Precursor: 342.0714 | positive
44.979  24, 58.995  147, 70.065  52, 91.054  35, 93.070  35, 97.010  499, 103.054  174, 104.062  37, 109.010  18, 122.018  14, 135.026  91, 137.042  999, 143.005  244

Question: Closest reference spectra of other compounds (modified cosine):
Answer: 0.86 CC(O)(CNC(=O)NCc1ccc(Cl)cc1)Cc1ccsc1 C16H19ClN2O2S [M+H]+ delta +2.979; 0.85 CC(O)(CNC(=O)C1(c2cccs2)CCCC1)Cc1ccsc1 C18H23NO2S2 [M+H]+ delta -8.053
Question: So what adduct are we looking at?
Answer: [M+H]+
Question: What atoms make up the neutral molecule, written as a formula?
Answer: C16H17ClFNO2S
Question: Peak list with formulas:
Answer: 143.005 C7H5ClF+; 137.042 C8H9S+; 97.010 C5H5S+
Question: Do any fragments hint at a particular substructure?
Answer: 91.054 = benzyl/tropylium
Question: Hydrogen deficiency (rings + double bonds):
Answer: 8
Question: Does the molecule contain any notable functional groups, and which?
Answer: amide; alcohol; benzene ring; thiophene; aryl fluoride; aryl chloride
Question: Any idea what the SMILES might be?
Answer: CC(O)(CNC(=O)Cc1c(F)cccc1Cl)Cc1ccsc1
Question: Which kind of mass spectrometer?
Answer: Orbitrap ID-X
Question: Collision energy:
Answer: NCE 60
